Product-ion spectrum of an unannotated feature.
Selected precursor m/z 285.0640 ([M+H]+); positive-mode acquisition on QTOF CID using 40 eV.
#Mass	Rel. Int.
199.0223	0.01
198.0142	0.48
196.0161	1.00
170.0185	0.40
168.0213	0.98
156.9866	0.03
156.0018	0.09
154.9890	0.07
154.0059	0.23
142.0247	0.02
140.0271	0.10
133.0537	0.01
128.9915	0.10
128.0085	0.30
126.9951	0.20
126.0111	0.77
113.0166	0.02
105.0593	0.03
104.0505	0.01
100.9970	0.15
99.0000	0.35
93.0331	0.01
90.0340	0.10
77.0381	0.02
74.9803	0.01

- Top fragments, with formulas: 196.0161 C9H7ClNO2+, 168.0213 C8H7ClNO+, 126.0111 C6H5ClN+
- What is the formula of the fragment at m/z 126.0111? C6H5ClN+
- m/z 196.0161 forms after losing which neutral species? C3H7NO2
- Formula: C12H13ClN2O4
- Anyone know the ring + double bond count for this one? 7
- Best-matching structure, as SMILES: CC(=O)Nc1ccc(Cl)c(C(=O)NC(C)C(=O)O)c1
- Name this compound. (2S)-2-[(2-chloro-5-acetamidophenyl)formamido]propanoic acid
